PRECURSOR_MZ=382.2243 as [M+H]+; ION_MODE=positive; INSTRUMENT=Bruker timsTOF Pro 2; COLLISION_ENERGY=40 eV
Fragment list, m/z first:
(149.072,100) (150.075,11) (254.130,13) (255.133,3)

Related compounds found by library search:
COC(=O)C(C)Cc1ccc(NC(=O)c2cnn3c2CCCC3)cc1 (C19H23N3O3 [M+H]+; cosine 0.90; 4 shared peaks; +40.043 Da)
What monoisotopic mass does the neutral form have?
381.2165
Candidate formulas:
C21H27N5O2 (+1.4 ppm), C13H32ClN9S (-5.2 ppm), C14H32N5O5P (+7.7 ppm), C13H28FN7O5 (+9.0 ppm); 35 CHNOPSFCl formulas within 10 ppm
So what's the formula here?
C21H27N5O2
Annotate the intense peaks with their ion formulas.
254.130 C15H16N3O+; 149.072 C8H9N2O+
Unsaturation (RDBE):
11
Can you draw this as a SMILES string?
CC(=O)N1CCN(Cc2ccc(NC(=O)c3cc(C4CC4)n(C)n3)cc2)CC1
